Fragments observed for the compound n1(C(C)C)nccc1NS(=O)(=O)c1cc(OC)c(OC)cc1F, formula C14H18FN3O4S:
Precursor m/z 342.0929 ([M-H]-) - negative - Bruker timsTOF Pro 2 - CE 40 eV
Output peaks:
140.028 20 C5H6N3S-
150.012 8
155.051 7 C8H8FO2-
157.028 16
160.041 18
164.015 65
165.035 6
176.035 17
177.023 6
179.038 9
185.023 28
200.047 7
200.082 8
228.077 51
248.084 16
264.044 100 C11H10N3O3S-
292.039 71 C12H10N3O4S-
306.054 18 C13H12N3O4S-
307.063 9 C13H13N3O4S-
Collision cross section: 176.0
